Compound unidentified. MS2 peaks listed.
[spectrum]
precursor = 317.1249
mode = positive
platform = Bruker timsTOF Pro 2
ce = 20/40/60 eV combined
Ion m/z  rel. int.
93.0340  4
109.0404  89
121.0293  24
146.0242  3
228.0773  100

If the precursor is [M+H]+, then M = 317.1249 - 1.0073 = 316.1176 Da.
Exam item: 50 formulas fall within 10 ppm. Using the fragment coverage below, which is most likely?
C15H16N4O4 +1.5 ppm, 100%
C13H18F2N4OS +2.2 ppm, 100%
C13H21N2O5P -3.7 ppm, 99%
C9H17N8O3P +4.7 ppm, 100%
C14H19F2N2O2P +7.6 ppm, 100%
Candidate C15H16N4O4 preferred (+1.5 ppm, RDBE 10); candidates such as C9H17N8O3P achieve the same coverage only with more heteroatom kinds.
Candidate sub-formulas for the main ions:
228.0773 C12H10N3O2+, loss of C3H7NO2
146.0242 C8H4NO2+, loss of C7H13N3O2
109.0404 C5H5N2O+, loss of C10H12N2O3
Cleaved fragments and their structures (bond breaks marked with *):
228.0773 *C(=O)c1ccc(NC(=O)c2ccnn2C)cc1
146.0242 *C(=O)Nc1ccc(C(*)=O)cc1
109.0404 *C(=O)c1ccnn1C
Compound: Cn1nccc1C(=O)Nc1ccc(C(=O)NCCC(=O)O)cc1; Formula: C15H16N4O4
